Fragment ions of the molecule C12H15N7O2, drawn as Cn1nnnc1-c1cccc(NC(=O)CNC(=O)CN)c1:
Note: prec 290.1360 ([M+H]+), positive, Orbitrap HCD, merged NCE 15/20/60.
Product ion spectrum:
87.055 18 C3H7N2O+
115.050 12 C4H7N2O2+
119.061 14 C7H7N2+
133.077 36 C8H9N2+
145.077 11 C9H9N2+
148.087 11
176.093 100 C8H10N5+
233.115 27 C10H13N6O+
